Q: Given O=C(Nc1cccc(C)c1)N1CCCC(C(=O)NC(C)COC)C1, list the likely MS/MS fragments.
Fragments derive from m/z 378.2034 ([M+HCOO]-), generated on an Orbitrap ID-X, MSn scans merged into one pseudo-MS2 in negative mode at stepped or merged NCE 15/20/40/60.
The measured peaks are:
strong (>30%): 199.145 332.197
medium (5-30%): 44.998 167.119
weak (<5%): 98.061 137.108 138.092
